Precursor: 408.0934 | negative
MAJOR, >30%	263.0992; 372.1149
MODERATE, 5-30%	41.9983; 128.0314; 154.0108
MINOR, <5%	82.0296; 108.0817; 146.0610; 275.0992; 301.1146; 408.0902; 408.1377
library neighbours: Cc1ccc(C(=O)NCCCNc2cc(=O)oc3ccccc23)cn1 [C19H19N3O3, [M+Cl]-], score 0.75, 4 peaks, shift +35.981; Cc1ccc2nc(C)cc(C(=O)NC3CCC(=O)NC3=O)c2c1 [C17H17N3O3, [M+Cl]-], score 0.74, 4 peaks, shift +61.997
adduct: [M+Cl]-
neutral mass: 373.1238
formula: C19H17F2N3O3
precursor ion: C19H17ClF2N3O3-
neutral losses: ClH (hydrogen chloride) to 372.1149
name: GLP-26
smiles: C#CCNC(=O)C(=O)c1c(C)c(C(=O)Nc2ccc(F)c(F)c2)n(C)c1C
instrument: Orbitrap ID-X, MSn scans merged into one pseudo-MS2
collision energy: merged NCE 15/20/40/60
